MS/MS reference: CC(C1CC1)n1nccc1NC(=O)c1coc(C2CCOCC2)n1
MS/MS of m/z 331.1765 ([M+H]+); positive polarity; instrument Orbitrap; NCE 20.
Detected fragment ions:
strong (over 30%): 263.1138 | medium (5 to 30%): 331.1761 69.0697 245.1033 | weak (up to 5%): 198.0759
